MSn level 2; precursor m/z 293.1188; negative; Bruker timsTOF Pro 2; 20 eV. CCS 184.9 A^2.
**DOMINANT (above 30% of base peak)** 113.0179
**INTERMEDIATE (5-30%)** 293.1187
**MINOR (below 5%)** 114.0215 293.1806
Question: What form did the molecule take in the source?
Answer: [M-H]-
Question: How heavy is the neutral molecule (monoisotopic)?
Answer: 294.1263
Question: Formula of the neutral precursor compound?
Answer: C12H18N6OS
Question: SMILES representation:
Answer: Cc1csc(NC(=O)NCc2nnc(C(C)C)n2C)n1
Question: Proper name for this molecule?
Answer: 1-(4-methyl-1,3-thiazol-2-yl)-3-{[4-methyl-5-(propan-2-yl)-4H-1,2,4-triazol-3-yl]methyl}urea
